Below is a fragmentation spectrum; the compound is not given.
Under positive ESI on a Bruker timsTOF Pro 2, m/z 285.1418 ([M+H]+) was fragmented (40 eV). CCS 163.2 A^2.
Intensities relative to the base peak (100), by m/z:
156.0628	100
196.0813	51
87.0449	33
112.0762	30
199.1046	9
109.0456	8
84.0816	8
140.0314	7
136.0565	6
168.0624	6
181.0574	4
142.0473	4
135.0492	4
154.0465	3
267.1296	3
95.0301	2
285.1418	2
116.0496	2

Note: [M+H]+ assumed; M = 285.1418 - 1.0073 = 284.1345 Da.
Exam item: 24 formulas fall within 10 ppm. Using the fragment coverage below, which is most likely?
C9H16N8O3 0.0 ppm, 91%
C9H24N4O2S2 +1.6 ppm, 84%
C14H18F2N2O2 +3.1 ppm, 100%
C8H20N4O7 +4.7 ppm, 81%
C9H21FN4O3S +9.4 ppm, 92%
Final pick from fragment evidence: C14H18F2N2O2, at +3.1 ppm, RDBE 6.
So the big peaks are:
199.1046 C10H13F2N2+, loss of C4H6O2
196.0813 C10H10F2N2+, loss of C4H9O2
156.0628 C8H8F2N+, loss of C6H11NO2
140.0314 C7H4F2N+, loss of C7H15NO2
112.0762 C6H10NO+, loss of C8H9F2NO
87.0449 C4H7O2+, loss of C10H12F2N2
84.0816 C5H10N+, loss of C9H9F2NO2
Suggested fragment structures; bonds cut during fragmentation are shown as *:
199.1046 *N1CCN(c2cc(F)ccc2F)CC1
196.0813 *N1CCN(c2cc(F)ccc2F)CC1
87.0449 *CCCC(=O)O
The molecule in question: 4-[4-(2,5-difluorophenyl)piperazin-1-yl]butanoic acid (C14H18F2N2O2), SMILES O=C(O)CCCN1CCN(c2cc(F)ccc2F)CC1.
